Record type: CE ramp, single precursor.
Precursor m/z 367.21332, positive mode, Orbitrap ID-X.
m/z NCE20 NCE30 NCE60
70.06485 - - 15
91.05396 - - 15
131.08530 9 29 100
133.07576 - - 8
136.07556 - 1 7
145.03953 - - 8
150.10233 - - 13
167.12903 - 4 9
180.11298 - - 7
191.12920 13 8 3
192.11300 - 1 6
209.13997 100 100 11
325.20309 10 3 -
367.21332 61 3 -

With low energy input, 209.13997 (C10H17N4O+) is the prominent product ion; with high energy input, 131.08530 (C10H11+) is.
adduct: [M+H]+
fragments: 209.13997 C10H17N4O+; 191.12920 C10H15N4+; 150.10233 C8H12N3+; 131.08530 C10H11+; 91.05396 C7H7+; 70.06485 C4H8N+
formula: C21H26N4O2
smiles: CC(=O)Nc1cn[nH]c1C1CCCN(C(=O)C2CCCc3ccccc32)C1
